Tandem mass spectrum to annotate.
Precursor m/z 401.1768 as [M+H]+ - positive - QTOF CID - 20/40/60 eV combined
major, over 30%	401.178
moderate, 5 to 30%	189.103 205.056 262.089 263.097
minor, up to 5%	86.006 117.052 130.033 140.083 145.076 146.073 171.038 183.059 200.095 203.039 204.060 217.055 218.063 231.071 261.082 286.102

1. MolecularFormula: C19H24N6O2S
2. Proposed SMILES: CC(C)(C)c1nc(CSc2nnc(N3CCOCC3)n2-c2ccccc2)no1
